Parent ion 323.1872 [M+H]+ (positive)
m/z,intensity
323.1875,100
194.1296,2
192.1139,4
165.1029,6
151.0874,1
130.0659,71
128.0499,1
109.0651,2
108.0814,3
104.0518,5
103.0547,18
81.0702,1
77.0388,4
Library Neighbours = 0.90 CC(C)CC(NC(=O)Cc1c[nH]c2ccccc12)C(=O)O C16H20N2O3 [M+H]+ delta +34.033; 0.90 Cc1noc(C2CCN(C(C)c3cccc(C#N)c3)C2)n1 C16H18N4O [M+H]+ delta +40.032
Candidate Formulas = C19H22N4O (+1.7 ppm), C11H23F5N4O (+2.2 ppm), C19H30S2 (+3.2 ppm), C18H27ClN2O (-3.9 ppm); 25 CHNOPSFCl formulas within 10 ppm
Formula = C19H22N4O
Fragments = 192.1139 C10H14N3O+, 165.1029 C9H13N2O+, 130.0659 C9H8N+, 108.0814 C7H10N+, 104.0518 C7H6N+, 103.0547 C8H7+, 77.0388 C6H5+
Diagnostic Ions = 77.0388 = phenyl
Smiles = Cc1nnc(C23CCCC2CN(Cc2ccc(C#N)cc2C)C3)o1
Instrument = Bruker timsTOF Pro 2
Collision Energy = 20/40/60 eV combined
Ccs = 183.1
